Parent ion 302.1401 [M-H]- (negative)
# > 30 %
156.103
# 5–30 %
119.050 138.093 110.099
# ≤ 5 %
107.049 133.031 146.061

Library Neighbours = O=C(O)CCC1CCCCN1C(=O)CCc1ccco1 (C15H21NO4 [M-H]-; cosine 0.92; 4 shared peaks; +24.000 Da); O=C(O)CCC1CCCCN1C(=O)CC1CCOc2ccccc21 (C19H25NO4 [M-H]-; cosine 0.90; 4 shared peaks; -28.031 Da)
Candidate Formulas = C17H21NO4 (+1.0 ppm), C12H21F4NO3 (+5.3 ppm), C17H22ClN3 (-9.4 ppm); 23 CHNOPSFCl formulas within 10 ppm
Formula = C17H21NO4
Fragments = 156.103 C8H14NO2-, 138.093 C8H12NO-, 119.050 C8H7O-
Name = 3-[1-(2,3-dihydro-1-benzofuran-3-carbonyl)piperidin-2-yl]propanoic acid
Smiles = C(=O)(O)CCC1CCCCN1C(=O)C1COc2ccccc21
Instrument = Bruker timsTOF Pro 2
Collision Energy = 40 eV
Ccs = 184.3
